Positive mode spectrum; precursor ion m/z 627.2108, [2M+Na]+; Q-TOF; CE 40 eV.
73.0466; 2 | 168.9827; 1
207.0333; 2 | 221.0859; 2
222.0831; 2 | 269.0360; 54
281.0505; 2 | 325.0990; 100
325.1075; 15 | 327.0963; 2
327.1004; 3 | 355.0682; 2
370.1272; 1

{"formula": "C13H19FN2O3S", "precursor_ion": "C26H38F2N4NaO6S2+", "fragments": "325.0990 C13H19FN2NaO3S+", "smiles": "CCC(=O)Nc1ccc(F)c(S(=O)(=O)NC(C)(C)C)c1"}
